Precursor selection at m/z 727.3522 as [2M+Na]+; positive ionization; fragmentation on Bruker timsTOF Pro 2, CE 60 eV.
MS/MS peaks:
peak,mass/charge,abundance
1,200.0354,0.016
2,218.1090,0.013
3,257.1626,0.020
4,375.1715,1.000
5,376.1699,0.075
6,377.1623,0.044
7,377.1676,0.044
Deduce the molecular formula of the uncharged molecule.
C18H28N2O3S
Identify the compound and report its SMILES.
CCC(C)c1ccc(NC(C)C(=O)N(C)C2CCS(=O)(=O)C2)cc1
